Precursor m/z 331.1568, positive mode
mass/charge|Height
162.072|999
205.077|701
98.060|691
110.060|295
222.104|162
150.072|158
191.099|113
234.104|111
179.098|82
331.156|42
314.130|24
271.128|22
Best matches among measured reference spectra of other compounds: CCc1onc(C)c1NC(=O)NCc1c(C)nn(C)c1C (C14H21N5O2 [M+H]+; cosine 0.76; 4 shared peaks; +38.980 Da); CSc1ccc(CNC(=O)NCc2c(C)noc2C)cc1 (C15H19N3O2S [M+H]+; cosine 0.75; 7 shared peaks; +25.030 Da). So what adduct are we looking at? [M+H]+. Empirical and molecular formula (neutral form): C17H19FN4O2. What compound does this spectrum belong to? 3-[(3,5-dimethyl-1,2-oxazol-4-yl)methyl]-1-[2-(6-fluoro-1H-indol-3-yl)ethyl]urea. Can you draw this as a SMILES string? Cc1noc(C)c1CNC(=O)NCCc1c[nH]c2cc(F)ccc12. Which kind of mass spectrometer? Bruker timsTOF Pro 2. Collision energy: 20 eV. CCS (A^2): 165.9.
